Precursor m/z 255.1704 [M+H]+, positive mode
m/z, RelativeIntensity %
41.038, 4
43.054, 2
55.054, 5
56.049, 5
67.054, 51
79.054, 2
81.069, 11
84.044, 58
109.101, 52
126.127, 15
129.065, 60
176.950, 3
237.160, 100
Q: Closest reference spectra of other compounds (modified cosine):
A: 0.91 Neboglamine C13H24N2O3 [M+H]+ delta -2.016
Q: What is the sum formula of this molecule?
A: C13H22N2O3
Q: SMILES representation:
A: CC1CCCC(O)(CNC(=O)C2CCC(=O)N2)C1
Q: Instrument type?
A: Orbitrap ID-X
Q: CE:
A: merged NCE 15/20/60
